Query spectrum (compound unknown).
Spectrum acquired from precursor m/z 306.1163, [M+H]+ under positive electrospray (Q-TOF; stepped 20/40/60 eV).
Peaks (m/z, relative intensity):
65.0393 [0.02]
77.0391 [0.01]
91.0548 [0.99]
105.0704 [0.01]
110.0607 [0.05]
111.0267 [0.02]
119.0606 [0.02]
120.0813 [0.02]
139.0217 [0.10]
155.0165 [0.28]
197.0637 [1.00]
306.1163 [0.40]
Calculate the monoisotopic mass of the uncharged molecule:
305.1086
Peak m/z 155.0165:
C7H7O2S+
What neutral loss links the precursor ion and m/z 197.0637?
C6H7NO
Top-ranked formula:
C16H19NO3S
Suggested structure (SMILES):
Cc1ccc(S(=O)(=O)CCCOc2ccc(C)nc2)cc1
